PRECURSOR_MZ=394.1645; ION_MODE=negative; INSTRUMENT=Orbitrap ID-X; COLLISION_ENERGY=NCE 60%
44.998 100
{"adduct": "[M+HCOO]-", "formula": "C17H24ClN5O", "smiles": "Cn1cc(CNC2CC(Cn3cc(Cl)cn3)CC2O)c(C2CC2)n1"}
